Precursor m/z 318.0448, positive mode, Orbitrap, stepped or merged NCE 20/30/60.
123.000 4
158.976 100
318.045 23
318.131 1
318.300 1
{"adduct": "[M+H]+", "candidate_formulas": "C17H13Cl2NO (+0.3 ppm), C7H16ClN5O3S2 (-2.5 ppm), C13H5F2N5O3 (+4.7 ppm); 32 CHNOPSFCl formulas within 5 ppm", "formula": "C17H13Cl2NO", "fragments": "158.976 C7H5Cl2+, 123.000 C7H4Cl+", "smiles": "Cc1cc(=O)n(Cc2ccc(Cl)cc2Cl)c2ccccc12", "name": "1-(2,4-dichlorobenzyl)-4-methyl-2(1H)-quinolinone"}
